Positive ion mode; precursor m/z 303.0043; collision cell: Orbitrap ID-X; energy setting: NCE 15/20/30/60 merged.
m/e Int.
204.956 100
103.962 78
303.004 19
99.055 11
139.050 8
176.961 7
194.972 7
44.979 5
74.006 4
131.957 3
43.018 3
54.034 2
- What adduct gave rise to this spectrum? [M+H]+
- Enter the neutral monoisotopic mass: 301.9966
- Give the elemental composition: C9H10N4O2S3
- Present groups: amide, thioether
- Give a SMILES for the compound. CSc1nsc(SCC(=O)Nc2cc(C)on2)n1
